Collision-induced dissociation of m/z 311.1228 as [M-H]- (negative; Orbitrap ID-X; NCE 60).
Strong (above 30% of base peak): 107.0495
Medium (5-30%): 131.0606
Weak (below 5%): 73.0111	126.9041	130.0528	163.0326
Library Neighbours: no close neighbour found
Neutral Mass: 312.1296
Candidate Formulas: C13H23F2O4P (-0.4 ppm), C18H20N2OS (+1.4 ppm), C13H15F3N6 (-3.1 ppm), C15H18F6 (-3.8 ppm), C8H21FN8S2 (-4.4 ppm); 19 CHNOPSFCl formulas within 5 ppm
Formula: C18H20N2OS
Smiles: Cc1cccc(OCCCSCc2nc3ccccc3[nH]2)c1
